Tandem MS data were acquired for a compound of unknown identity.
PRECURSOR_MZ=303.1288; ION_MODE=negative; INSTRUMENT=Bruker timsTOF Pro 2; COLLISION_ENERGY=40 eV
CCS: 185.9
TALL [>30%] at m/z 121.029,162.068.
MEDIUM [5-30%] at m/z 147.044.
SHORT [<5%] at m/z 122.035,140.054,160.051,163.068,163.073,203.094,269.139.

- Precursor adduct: [M-H]-
- Give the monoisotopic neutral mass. 304.1358
- Looking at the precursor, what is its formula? C15H19N4OS-
- Assigned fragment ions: 162.068 C8H8N3O-, 147.044 C7H5N3O-, 140.054 C7H10NS-, 121.029 C5H3N3O-
- Which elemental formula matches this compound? C15H20N4OS
- What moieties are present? amide, pyrazole, thiazole
- Inferred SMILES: C1(C)CC1c1cc(NC(=O)c2csc(CC(C)C)n2)[nH]n1
